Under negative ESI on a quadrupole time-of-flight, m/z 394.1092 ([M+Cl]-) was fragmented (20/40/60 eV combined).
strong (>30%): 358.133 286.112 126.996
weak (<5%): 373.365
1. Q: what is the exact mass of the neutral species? 359.1401
2. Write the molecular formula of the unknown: C19H22ClN3O2
3. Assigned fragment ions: 358.133 C19H21ClN3O2-; 286.112 C16H17ClN3-; 126.996 C6H4ClO-
4. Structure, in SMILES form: CC(Oc1ccccc1Cl)C(=O)Nc1ccc(N2CCCCC2)nc1
